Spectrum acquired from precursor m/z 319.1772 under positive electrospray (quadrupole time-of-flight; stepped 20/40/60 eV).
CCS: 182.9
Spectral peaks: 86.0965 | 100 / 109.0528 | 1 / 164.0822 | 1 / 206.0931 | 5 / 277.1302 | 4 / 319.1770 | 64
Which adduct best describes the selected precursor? [M+H]+. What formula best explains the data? C16H22N4O3. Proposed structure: Cc1nc(COc2ccc(NC(=O)CN(C)C(C)C)cc2)no1.
